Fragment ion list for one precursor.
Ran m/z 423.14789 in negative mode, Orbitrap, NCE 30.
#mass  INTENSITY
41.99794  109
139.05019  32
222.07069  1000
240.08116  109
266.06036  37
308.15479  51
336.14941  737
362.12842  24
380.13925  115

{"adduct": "[M-H]-", "formula": "C22H21FN4O4", "groups": "carboxylic acid; amide; urea; benzene ring; pyridine; aryl fluoride", "name": "EiM08-22274", "smiles": "NC(=O)NCCCC(NC(=O)c1cc(-c2ccc(F)cc2)nc2ccccc12)C(=O)O"}
